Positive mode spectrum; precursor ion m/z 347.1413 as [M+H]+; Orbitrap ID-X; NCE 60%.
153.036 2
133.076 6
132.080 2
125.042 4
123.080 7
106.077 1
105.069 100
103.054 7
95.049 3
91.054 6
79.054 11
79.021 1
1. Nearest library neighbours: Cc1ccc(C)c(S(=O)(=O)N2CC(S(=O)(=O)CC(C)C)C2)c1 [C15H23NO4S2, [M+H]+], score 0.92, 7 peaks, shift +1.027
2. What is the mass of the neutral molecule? 346.1351
3. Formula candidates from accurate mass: C15H20F2N2O5 (0.0 ppm), C15H26ClF3OS (-1.4 ppm), C18H22N2O3S (-3.1 ppm), C9H24FN6O3PS (-3.5 ppm), C13H25F2O6P (-4.8 ppm); 38 CHNOPSFCl formulas within 5 ppm
4. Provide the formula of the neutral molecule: C18H22N2O3S
5. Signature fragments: 91.054 = benzyl/tropylium
6. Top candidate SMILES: Cc1ccc(C)c(S(=O)(=O)NCC(=O)NCCc2ccccc2)c1
